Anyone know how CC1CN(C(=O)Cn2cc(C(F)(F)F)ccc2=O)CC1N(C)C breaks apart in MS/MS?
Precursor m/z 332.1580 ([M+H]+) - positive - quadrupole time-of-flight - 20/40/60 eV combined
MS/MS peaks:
148.038 (1000); 332.158 (918)
176.033 (708); 204.027 (590)
129.140 (576); 146.022 (175)
84.081 (116); 87.092 (101)
128.031 (62); 100.113 (38)
312.151 (31); 112.113 (22)
Collision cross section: 168.7
